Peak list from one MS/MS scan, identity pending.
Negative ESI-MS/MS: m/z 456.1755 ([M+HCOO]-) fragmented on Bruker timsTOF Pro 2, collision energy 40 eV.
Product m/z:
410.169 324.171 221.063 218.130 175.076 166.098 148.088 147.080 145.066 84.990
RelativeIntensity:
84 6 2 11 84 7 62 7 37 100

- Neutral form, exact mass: 411.1770
- Formula, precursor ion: C21H25F3N3O5-
- What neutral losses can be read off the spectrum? CH2O2 (formic acid from the adduct) to 410.169
- what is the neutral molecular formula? C20H24F3N3O3
- Hydrogen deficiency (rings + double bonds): 9
- Top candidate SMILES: Cc1c(CCC(=O)NC2(c3cccc(OC(F)(F)F)c3)CCOCC2)cnn1C
